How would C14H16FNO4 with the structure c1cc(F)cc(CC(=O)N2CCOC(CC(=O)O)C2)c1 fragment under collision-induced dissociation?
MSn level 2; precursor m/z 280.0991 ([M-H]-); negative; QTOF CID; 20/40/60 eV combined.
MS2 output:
s [> 30 %]: 135.025	144.066
m [5–30 %]: 109.046	280.100
w [≤ 5 %]: 115.018	153.035
Ion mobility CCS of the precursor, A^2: 164.5
